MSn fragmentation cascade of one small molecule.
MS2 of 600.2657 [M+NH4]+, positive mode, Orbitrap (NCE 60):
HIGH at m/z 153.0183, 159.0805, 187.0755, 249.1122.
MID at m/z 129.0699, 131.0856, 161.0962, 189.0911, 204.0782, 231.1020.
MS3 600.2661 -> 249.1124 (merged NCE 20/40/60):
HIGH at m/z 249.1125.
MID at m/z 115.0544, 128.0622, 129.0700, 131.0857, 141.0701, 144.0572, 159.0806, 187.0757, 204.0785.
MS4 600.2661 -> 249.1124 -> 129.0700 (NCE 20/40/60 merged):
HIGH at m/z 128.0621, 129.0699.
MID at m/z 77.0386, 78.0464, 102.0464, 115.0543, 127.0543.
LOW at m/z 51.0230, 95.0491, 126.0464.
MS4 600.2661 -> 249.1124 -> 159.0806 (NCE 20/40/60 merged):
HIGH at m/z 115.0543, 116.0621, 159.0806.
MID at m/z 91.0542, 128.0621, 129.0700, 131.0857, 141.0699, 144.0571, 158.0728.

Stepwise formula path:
C28H42NO13+ -(C14H25NO9)-> C14H17O4+ -(C3H6O3)-> C11H11O+
Question: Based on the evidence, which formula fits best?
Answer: C28H38O13
Question: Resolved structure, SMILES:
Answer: COc1cc(C2c3c(cc(OC)c(O)c3OC)CC(CO)C2COC2OC(CO)C(O)C(O)C2O)cc(OC)c1O
Question: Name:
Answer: (-)-Lyoniresinol 9'-O-glucoside
